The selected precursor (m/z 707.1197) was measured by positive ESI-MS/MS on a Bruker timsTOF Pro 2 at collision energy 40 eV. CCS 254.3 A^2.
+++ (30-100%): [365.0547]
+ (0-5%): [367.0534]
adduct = [2M+Na]+
formula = C15H13F3N2O2S
